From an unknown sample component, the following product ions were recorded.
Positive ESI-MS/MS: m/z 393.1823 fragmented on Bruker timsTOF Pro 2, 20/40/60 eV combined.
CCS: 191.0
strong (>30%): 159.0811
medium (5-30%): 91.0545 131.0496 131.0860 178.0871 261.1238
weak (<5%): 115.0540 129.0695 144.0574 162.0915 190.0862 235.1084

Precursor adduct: [M+H]+. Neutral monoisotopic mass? 392.1736. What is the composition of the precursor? C23H25N2O4+. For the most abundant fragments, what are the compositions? 261.1238 C14H17N2O3+; 190.0862 C11H12NO2+; 178.0871 C10H12NO2+; 159.0811 C11H11O+; 144.0574 C10H8O+; 131.0860 C10H11+; 131.0496 C9H7O+; 91.0545 C7H7+. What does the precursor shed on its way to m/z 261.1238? C9H8O. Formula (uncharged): C23H24N2O4. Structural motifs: amide, lactam, benzene ring, furan. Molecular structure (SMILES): C1CCC(=O)N1c1ccc(OCC(=O)NC(C)c2oc3ccccc3c2C)cc1. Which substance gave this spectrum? N-[(1S)-1-(3-methyl-1-benzofuran-2-yl)ethyl]-2-[4-(2-oxopyrrolidin-1-yl)phenoxy]acetamide.
